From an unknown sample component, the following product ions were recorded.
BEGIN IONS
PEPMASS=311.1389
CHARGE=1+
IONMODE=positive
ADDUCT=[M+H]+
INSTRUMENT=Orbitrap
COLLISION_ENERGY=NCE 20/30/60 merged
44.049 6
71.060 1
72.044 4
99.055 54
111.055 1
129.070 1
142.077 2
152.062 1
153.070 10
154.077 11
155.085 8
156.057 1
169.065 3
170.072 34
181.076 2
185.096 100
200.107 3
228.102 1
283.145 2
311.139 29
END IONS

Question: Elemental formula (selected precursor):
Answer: C18H19N2O3+
Question: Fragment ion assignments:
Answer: 185.096 C13H13O+; 170.072 C12H10O+; 155.085 C12H11+; 154.077 C12H10+; 153.070 C12H9+; 99.055 C4H7N2O+; 72.044 C3H6NO+; 44.049 C2H6N+
Question: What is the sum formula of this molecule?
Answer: C18H18N2O3
Question: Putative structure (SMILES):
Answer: COc1ccc2cc(C(C)C(=O)Nc3cc(C)on3)ccc2c1
